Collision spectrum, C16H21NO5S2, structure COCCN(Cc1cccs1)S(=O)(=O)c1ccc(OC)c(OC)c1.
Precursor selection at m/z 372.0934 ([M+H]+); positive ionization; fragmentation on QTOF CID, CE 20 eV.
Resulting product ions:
- 97.0114,1.00
- 297.0251,0.99
- 256.0637,0.74
- 288.0906,0.68
- 279.0147,0.61
- 233.0634,0.34
- 215.0382,0.34
- 232.0555,0.27
- 188.0839,0.21
- 151.0761,0.19
- 198.0338,0.14
- 251.0186,0.13
- 213.0223,0.13
- 299.0205,0.12
- 199.0430,0.10
- 197.0273,0.08
- 281.0098,0.07
- 99.0068,0.06
- 214.0114,0.06
- 169.0326,0.05
